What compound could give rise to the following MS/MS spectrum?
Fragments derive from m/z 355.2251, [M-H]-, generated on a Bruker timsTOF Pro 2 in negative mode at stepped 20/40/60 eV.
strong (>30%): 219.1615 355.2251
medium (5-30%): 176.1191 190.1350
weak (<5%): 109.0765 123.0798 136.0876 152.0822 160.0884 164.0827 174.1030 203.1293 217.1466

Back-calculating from [M-H]-, 355.2251 + 1.0073 yields a neutral mass of 356.2324 Da.
Accurate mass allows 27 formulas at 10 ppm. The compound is C19H28N6O (-0.2 ppm, 9 rings plus double bonds).
Key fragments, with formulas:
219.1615 C12H19N4-, loss of C7H8N2O
190.1350 C11H16N3-, loss of C8H11N3O
176.1191 C10H14N3-, loss of C9H13N3O
174.1030 C10H12N3-, loss of C9H15N3O
160.0884 C9H10N3-, loss of C10H17N3O
For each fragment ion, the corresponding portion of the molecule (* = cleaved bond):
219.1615 *N1CC(c2nc(C(C)C)n[nH]2)C(C2CC2)C1
176.1191 *C(c1nc(C(C)C)n[nH]1)C(*)C1CC1
174.1030 *C(c1nc(C(C)C)n[nH]1)C(*)C1CC1
With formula C19H28N6O, the structure that explains the spectrum is CC(C)c1n[nH]c(C2CN(C(=O)c3cc(C(C)C)[nH]n3)CC2C2CC2)n1.
